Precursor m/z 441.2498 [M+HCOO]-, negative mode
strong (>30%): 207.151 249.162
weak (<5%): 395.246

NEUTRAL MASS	396.2525
FORMULA	C23H32N4O2
PRECURSOR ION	C24H33N4O4-
RDBE	10
GROUPS	amide, lactam, tertiary amine, pyridine, piperidine
SMILES	O=C(NCC1CCCCN1C1CC1)C1CCC(=O)N(C2CC2)C1c1ccncc1
INSTRUMENT	Bruker timsTOF Pro 2
COLLISION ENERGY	40 eV
CCS	208.8
